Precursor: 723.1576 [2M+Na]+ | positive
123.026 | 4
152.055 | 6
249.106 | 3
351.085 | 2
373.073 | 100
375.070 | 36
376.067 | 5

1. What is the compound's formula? C17H16ClFN2O3
2. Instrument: Bruker timsTOF Pro 2
3. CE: 60 eV
4. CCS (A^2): 252.1
